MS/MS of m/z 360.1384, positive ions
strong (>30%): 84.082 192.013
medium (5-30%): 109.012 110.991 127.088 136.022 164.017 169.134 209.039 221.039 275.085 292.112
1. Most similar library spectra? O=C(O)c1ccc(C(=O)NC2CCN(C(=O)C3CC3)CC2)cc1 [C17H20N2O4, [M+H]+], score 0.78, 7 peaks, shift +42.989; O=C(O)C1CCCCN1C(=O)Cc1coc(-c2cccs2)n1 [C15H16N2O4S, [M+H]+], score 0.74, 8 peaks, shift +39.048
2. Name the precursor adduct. [M+H]+
3. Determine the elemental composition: C18H21N3O3S
4. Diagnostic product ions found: 84.082 = tetrahydropyridinium (piperidine type)
5. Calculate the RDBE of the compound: 10
6. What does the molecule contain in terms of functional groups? amide, piperidine, thiophene
7. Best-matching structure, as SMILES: O=C(NC1CCN(C(=O)Cc2coc(-c3cccs3)n2)CC1)C1CC1
8. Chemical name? N-(1-{2-[2-(thiophen-2-yl)-1,3-oxazol-4-yl]acetyl}piperidin-4-yl)cyclopropanecarboxamide
9. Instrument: Bruker timsTOF Pro 2
10. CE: 40 eV
11. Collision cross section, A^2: 181.2
